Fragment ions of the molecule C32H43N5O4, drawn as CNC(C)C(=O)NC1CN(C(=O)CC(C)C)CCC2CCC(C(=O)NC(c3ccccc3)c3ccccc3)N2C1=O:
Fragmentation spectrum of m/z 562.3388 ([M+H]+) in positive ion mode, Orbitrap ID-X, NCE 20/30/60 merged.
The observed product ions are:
167.0856/100 <C13H11+>; 165.0700/8 <C13H9+>; 152.0620/8; 58.0649/5 <C3H8N+>; 166.0778/3 <C13H10+>
